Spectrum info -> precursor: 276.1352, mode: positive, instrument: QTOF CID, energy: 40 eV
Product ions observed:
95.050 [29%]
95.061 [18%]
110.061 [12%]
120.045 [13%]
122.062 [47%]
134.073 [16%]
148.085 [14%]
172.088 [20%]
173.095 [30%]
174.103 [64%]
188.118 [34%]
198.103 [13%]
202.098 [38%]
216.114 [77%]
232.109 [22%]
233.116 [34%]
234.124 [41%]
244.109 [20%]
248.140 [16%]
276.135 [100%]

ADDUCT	[M+H]+
FORMULA	C14H17N3O3
SMILES	COC(=O)C1CCc2nnc(-c3cc(C)oc3C)n2C1
